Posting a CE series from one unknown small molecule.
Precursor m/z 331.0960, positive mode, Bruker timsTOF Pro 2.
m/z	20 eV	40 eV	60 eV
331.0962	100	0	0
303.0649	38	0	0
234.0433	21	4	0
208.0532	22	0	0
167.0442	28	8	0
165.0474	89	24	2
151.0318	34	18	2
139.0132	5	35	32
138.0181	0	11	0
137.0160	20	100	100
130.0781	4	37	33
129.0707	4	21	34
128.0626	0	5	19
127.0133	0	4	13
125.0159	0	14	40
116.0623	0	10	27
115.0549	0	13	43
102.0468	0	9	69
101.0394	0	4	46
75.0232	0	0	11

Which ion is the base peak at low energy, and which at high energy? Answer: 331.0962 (C16H16ClN4O2+) and 137.0160 (C8H6Cl+), respectively.
1. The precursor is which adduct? [M+H]+
2. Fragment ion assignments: 303.0649 C14H12ClN4O2+, 165.0474 C10H10Cl+, 151.0318 C9H8Cl+, 137.0160 C8H6Cl+, 130.0781 C10H10+, 129.0707 C10H9+, 128.0626 C10H8+, 125.0159 C7H6Cl+
3. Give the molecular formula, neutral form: C16H15ClN4O2
4. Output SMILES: Cc1nc(Cc2noc(C3(c4ccc(Cl)cc4)CCC3)n2)no1
